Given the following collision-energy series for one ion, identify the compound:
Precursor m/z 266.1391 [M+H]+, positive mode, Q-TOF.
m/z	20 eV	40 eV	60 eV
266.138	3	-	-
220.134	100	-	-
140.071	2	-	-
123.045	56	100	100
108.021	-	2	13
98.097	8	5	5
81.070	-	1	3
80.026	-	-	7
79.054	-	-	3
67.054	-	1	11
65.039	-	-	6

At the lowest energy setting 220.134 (C13H18NO2+) is the base peak; at the highest, 123.045 (C7H7O2+) is.
1. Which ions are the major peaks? 220.134 C13H18NO2+, 123.045 C7H7O2+, 108.021 C6H4O2+, 67.054 C5H7+
2. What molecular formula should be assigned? C14H19NO4
3. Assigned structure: C(=O)(O)C1(NC(=O)c2ccc(CC)o2)CCCCC1
